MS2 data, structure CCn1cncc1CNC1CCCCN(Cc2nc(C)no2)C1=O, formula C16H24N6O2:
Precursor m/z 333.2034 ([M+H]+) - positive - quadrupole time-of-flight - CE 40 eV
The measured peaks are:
81.045 17% (C4H5N2+) | 97.077 5% (C5H9N2+) | 109.077 100% (C6H9N2+)
CCS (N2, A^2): 172.0
